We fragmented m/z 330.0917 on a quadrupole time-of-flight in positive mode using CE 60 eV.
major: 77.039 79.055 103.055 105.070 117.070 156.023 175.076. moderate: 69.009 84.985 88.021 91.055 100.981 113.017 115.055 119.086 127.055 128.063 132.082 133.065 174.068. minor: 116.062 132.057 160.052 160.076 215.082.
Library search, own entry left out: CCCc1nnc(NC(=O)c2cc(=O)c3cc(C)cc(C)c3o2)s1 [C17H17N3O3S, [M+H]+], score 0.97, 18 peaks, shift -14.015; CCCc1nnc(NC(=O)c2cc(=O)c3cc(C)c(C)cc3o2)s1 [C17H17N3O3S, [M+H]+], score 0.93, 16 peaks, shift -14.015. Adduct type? [M+H]+. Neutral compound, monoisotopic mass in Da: 329.0834. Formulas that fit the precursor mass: C13H16FN3O4S (-0.4 ppm), C16H15N3O3S (+3.1 ppm), C9H18ClFN5O3P (+7.4 ppm); 70 CHNOPSFCl formulas within 10 ppm. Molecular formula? C16H15N3O3S. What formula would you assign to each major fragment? 175.076 C11H11O2+, 156.023 C5H6N3OS+, 117.070 C9H9+, 113.017 C4H5N2S+, 77.039 C6H5+. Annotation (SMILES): CCc1nnc(NC(=O)c2cc(=O)c3cc(C)cc(C)c3o2)s1.
